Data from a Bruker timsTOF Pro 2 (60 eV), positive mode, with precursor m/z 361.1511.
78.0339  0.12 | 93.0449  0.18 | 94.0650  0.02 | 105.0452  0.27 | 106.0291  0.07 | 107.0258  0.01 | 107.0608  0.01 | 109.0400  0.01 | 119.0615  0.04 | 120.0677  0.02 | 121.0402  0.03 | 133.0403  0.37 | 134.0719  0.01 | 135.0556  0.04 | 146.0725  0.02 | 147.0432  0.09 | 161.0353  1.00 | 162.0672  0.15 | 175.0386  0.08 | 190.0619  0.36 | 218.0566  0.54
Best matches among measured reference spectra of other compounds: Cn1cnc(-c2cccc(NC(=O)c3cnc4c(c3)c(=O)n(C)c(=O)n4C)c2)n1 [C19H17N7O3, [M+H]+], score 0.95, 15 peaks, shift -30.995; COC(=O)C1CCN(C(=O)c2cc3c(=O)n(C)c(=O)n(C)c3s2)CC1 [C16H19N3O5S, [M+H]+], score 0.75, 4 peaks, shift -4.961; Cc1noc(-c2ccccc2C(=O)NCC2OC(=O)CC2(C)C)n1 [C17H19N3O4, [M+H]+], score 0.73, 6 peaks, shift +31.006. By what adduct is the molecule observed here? [M+H]+. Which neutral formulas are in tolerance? C10H20N10O3S (-0.6 ppm), C17H20N4O5 (+1.3 ppm), C12H24Cl2F2N6 (+8.5 ppm); 88 CHNOPSFCl formulas within 10 ppm. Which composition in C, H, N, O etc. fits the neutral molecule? C17H20N4O5. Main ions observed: 218.0566 C10H8N3O3+; 190.0619 C9H8N3O2+; 162.0672 C8H8N3O+; 161.0353 C8H5N2O2+; 106.0291 C6H4NO+; 78.0339 C5H4N+. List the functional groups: ester; amide; pyridine; piperidine; pyrimidine. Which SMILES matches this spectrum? CC(=O)OC1CCN(C(=O)c2cnc3c(c2)c(=O)n(C)c(=O)n3C)CC1.
